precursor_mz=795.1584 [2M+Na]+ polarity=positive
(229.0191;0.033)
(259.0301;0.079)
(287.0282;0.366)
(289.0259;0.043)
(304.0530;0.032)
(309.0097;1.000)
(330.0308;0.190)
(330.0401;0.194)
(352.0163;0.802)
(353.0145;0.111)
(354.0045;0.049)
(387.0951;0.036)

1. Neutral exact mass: 386.0849
2. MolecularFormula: C18H15FN4O3S
3. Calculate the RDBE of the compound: 13
4. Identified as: 1-(2-{[5-(4-fluorophenyl)thieno[2,3-d]pyrimidin-4-yl]oxy}acetyl)-3-(prop-2-en-1-yl)urea
5. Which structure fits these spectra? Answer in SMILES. C=CCNC(=O)NC(=O)COc1ncnc2scc(-c3ccc(F)cc3)c12
6. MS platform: Bruker timsTOF Pro 2
7. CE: 60 eV
8. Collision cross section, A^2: 256.8
